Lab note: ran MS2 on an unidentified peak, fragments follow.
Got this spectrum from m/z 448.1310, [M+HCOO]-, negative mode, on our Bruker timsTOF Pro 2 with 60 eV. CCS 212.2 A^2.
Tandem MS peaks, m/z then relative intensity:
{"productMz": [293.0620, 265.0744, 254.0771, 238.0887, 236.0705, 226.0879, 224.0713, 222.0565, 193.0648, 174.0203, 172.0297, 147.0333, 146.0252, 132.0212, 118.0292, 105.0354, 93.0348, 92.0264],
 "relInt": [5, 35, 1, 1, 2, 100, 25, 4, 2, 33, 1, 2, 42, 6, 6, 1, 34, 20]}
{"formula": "C23H18FN3O3", "smiles": "O=C(NCc1ccccc1)c1cccc(OCc2nc(-c3ccc(F)cc3)no2)c1", "name": "N-benzyl-3-{[3-(4-fluorophenyl)-1,2,4-oxadiazol-5-yl]methoxy}benzamide"}
